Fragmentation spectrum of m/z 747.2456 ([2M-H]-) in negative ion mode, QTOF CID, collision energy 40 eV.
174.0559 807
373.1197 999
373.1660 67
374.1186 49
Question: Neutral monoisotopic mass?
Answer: 374.1267
Question: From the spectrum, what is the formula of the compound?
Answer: C22H18N2O4
Question: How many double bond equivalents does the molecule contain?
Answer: 15
Question: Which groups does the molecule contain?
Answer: amide; benzene ring; furan
Question: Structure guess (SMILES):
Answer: O=C(NCc1ccc(NC(=O)c2ccco2)cc1)C1=Cc2ccccc2OC1
